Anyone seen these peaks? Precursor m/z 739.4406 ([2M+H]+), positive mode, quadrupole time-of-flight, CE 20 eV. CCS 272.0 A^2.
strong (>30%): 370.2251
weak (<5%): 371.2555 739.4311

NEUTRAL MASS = 369.2165
FORMULA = C20H27N5O2
FRAGMENTS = 370.2251 C20H28N5O2+
